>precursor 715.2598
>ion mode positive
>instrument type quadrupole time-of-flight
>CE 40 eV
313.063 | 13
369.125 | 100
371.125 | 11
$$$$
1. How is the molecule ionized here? [2M+Na]+
2. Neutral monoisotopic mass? 346.1351
3. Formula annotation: C18H22N2O3S
